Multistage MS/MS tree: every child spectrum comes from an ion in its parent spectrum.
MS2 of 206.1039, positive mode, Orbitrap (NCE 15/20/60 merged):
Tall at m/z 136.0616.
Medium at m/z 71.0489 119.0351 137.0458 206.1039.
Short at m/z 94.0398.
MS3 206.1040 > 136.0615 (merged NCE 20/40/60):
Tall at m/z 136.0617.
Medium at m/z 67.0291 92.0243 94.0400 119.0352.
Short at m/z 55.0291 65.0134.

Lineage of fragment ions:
C9H12N5O+ -(C4H6O)-> C5H6N5+
Selected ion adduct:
[M+H]+
Molecular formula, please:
C9H11N5O
What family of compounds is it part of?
Imidazopyrimidines / Purines and purine derivatives
Resolved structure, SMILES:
Nc1ncnc2c1ncn2C1CCCO1
